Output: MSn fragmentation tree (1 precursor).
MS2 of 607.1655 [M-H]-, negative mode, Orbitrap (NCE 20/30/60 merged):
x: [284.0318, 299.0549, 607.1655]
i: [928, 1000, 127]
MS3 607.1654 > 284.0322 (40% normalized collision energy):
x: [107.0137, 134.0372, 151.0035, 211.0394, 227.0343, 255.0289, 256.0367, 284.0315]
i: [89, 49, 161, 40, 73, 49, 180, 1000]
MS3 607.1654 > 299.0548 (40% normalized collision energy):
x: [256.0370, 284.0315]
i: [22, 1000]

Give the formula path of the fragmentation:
C28H31O15- -(C13H23O9)-> C15H8O6-
C28H31O15- -(C12H20O9)-> C16H11O6-
- Elemental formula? C28H32O15
- Structure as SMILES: COc1ccc(-c2cc(=O)c3c(O)cc(OC4OC(COC5OC(C)C(O)C(O)C5O)C(O)C(O)C4O)cc3o2)cc1O
- Identified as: diosmin
